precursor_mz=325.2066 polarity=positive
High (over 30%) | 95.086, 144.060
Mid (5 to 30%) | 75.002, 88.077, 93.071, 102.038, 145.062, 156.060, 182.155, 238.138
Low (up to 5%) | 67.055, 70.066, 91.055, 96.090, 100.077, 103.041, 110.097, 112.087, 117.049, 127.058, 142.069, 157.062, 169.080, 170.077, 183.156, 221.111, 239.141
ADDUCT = [M+H]+
FORMULA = C16H28N4OS
PRECURSOR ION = C16H29N4OS+
FRAGMENTS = 238.138 C12H20N3S+, 182.155 C11H20NO+, 156.060 C6H10N3S+, 144.060 C5H10N3S+, 95.086 C7H11+, 93.071 C7H9+, 88.077 C4H10NO+, 67.055 C5H7+
SMILES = CC(C)c1nsc(NCC2(N3CCOCC3)CCCCC2)n1
INSTRUMENT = Bruker timsTOF Pro 2
COLLISION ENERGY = 40 eV
